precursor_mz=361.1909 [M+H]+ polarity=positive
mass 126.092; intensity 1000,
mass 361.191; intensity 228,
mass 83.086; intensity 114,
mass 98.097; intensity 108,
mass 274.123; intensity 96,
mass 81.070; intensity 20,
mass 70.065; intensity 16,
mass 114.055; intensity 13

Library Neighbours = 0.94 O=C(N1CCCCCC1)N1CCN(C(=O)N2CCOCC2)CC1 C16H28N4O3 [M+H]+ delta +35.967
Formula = C15H28N4O4S
Name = 1-[4-(morpholine-4-sulfonyl)piperazine-1-carbonyl]azepane
Smiles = O=C(N1CCCCCC1)N1CCN(S(=O)(=O)N2CCOCC2)CC1
Instrument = Bruker timsTOF Pro 2
Collision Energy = 20/40/60 eV combined
Ccs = 180.4
